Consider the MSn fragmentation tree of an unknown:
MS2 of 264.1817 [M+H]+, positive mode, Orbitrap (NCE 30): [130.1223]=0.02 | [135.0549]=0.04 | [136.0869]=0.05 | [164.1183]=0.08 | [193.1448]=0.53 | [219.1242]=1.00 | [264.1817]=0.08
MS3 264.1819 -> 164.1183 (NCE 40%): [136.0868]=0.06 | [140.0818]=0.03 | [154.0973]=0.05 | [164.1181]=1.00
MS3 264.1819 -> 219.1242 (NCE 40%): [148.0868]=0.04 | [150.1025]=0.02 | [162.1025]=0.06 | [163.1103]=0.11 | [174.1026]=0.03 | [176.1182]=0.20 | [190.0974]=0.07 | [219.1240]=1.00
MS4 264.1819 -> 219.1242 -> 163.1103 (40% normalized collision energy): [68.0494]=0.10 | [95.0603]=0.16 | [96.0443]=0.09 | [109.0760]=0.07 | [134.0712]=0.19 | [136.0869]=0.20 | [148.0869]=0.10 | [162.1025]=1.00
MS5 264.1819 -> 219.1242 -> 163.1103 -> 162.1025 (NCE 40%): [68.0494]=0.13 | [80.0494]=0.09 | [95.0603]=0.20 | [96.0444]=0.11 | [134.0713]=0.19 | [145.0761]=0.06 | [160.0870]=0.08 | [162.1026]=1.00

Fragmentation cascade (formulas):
C13H22N5O+ -(C4H8N2O)-> C9H14N3+
C13H22N5O+ -(C2H7N)-> C11H15N4O+ -(C2H2NO)-> C9H13N3+ -(H)-> C9H12N3+
FORMULA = C13H21N5O
SMILES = n1nc(C2CCCN(C(=O)NCC)C2)n2c1CCC2
